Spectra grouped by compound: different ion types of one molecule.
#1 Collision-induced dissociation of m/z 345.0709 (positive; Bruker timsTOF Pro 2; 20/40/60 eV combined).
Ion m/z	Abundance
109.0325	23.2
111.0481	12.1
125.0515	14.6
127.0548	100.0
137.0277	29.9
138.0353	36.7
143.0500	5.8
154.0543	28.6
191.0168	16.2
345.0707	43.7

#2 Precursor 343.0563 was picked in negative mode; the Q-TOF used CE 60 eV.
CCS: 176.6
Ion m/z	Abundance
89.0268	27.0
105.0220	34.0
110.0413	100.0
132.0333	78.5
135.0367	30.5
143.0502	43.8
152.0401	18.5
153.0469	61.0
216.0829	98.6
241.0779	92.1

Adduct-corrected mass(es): 344.0636 from 345.0709 as [M+H]+; 344.0636 from 343.0563 as [M-H]-.
formula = C17H13FN2O3S
fragments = from the [M+H]+ precursor, 138.0353 C7H5FNO+; 127.0548 C10H7+; 125.0515 C6H6FN2+
smiles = NC(=O)c1ccc(NS(=O)(=O)c2cccc3ccccc23)c(F)c1
